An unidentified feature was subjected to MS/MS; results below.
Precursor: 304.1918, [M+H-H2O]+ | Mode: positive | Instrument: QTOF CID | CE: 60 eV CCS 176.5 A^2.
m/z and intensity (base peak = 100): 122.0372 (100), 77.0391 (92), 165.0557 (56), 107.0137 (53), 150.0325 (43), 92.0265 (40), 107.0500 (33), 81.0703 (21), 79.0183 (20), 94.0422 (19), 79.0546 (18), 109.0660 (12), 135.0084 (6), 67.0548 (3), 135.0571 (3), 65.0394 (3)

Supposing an [M+H-H2O]+ ion, M works out to 304.1918 + 17.0033 = 321.1951 Da.
Neutral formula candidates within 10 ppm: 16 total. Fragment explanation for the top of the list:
C18H27NO4 +3.4 ppm, 99%
C12H28N5O3P +6.6 ppm, 82%
C11H24FN7O3 +8.2 ppm, 70%
Fragment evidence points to C18H27NO4; deviation +3.4 ppm, 6 rings plus double bonds.
Working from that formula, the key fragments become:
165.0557 C9H9O3+, loss of C9H17N
122.0372 C7H6O2+, loss of C11H20NO
109.0660 C7H9O+, loss of C11H17NO2
107.0500 C7H7O+, loss of C11H19NO2
94.0422 C6H6O+, loss of C12H20NO2
92.0265 C6H4O+, loss of C12H22NO2
81.0703 C6H9+, loss of C12H17NO3
79.0546 C6H7+, loss of C12H19NO3
77.0391 C6H5+, loss of C12H21NO3; phenyl
Substructure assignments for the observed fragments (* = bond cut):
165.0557 *C(=O)c1cc(OC)ccc1OC
81.0703 *C1CCCCC1
The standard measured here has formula C18H27NO4 and structure COc1ccc(OC)c(C(=O)NCC(C)(O)C2CCCCC2)c1.
